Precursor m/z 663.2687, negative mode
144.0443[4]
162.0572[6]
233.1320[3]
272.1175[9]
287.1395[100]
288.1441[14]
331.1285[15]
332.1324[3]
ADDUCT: [2M-H]-
FORMULA: C17H20N2O5
PRECURSOR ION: C34H39N4O10-
FRAGMENTS: 331.1285 C17H19N2O5-, 287.1395 C16H19N2O3-, 162.0572 C9H8NO2-, 144.0443 C9H6NO-
SMILES: CC1Oc2c(cccc2C(=O)N2CCCC(C)(C(=O)O)C2)NC1=O
NAME: 3-methyl-1-(2-methyl-3-oxo-3,4-dihydro-2H-1,4-benzoxazine-8-carbonyl)piperidine-3-carboxylic acid
INSTRUMENT: Bruker timsTOF Pro 2
COLLISION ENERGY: 60 eV
CCS: 242.9
